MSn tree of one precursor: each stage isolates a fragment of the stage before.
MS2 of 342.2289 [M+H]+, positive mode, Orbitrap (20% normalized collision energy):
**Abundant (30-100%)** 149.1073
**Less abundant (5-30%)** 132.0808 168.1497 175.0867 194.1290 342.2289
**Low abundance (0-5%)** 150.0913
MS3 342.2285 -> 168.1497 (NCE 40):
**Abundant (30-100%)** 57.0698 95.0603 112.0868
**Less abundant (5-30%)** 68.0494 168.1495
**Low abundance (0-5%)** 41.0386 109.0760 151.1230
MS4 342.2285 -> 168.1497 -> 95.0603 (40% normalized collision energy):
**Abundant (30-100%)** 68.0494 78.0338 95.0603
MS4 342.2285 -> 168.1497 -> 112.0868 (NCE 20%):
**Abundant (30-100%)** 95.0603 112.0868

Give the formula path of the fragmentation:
C19H28N5O+ -(C10H10N2O)-> C9H18N3+ -(C4H11N)-> C5H7N2+
C19H28N5O+ -(C10H10N2O)-> C9H18N3+ -(C4H8)-> C5H10N3+
1. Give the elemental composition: C19H27N5O
2. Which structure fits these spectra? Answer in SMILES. CCc1c(NC(=O)NC2CCCc3cccnc32)cnn1CC(C)C
3. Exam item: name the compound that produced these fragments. 3-[5-ethyl-1-(2-methylpropyl)-1H-pyrazol-4-yl]-1-[(8S)-5,6,7,8-tetrahydroquinolin-8-yl]urea
